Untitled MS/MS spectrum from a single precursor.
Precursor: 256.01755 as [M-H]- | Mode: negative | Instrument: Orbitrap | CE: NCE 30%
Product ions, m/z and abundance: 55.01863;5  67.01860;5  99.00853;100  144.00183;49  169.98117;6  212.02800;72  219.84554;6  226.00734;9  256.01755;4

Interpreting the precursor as [M-H]- gives M = 256.01755 + 1.0073, i.e. 257.0248 Da.
Elemental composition C11H9ClFNO3 (-2.6 ppm, RDBE 7), picked from 14 formulas within 5 ppm.
Proposed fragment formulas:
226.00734 C10H6ClFNO2-, loss of formaldehyde (CH2O)
212.02800 C10H8ClFNO-, loss of carbon dioxide (CO2)
169.98117 C7H2ClFNO-, loss of C4H6O2
144.00183 C6H4ClFN-, loss of C5H4O3
99.00853 C4H3O3-, loss of C7H5ClFN
Identified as 1-(4-chloro-3-fluorophenyl)-5-oxopyrrolidine-3-carboxylic acid (C11H9ClFNO3); SMILES: O=C(O)C1CC(=O)N(c2ccc(Cl)c(F)c2)C1
